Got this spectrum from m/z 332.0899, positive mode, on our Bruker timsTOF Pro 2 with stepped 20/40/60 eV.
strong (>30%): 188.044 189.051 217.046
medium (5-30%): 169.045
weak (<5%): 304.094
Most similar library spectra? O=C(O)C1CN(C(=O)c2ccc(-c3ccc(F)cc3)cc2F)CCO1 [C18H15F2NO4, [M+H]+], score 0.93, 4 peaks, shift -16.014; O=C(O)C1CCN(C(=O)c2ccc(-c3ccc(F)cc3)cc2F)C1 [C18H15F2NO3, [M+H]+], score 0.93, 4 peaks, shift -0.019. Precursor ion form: [M+H-NH3]+. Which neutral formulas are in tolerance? C18H15F3N2O2 (+1.8 ppm), C13H16ClF3N6 (+4.2 ppm), C15H16N4O6 (+6.3 ppm); 98 CHNOPSFCl formulas within 10 ppm. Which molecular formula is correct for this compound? C18H15F3N2O2. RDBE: 11. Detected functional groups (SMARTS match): amide, benzene ring, pyrrolidine, aryl fluoride. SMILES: NC(=O)C1CC(F)CN1C(=O)c1cccc(-c2c(F)cccc2F)c1. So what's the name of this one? (2S,4R)-1-{2',6'-difluoro-[1,1'-biphenyl]-3-carbonyl}-4-fluoropyrrolidine-2-carboxamide.
